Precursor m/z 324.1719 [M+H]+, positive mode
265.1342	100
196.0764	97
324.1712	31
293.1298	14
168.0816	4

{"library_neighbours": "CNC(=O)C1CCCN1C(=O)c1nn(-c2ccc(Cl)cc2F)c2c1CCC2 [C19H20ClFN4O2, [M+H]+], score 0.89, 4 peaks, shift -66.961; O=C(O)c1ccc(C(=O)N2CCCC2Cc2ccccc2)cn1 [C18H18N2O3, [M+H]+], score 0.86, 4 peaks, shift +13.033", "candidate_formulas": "C13H27Cl2N5 (+0.8 ppm), C19H21N3O2 (+3.9 ppm), C24H21N (-8.6 ppm); 26 CHNOPSFCl formulas within 10 ppm", "formula": "C19H21N3O2", "fragments": "293.1298 C18H17N2O2+, 265.1342 C17H17N2O+, 196.0764 C13H10NO+, 168.0816 C12H10N+", "neutral_losses": "CH5N (methylamine) to 293.1298", "rdbe": "11", "smiles": "CNC(=O)C1CCCN1C(=O)c1cncc(-c2ccc(C)cc2)c1", "instrument": "Bruker timsTOF Pro 2", "collision_energy": "20 eV", "ccs": "185.1"}
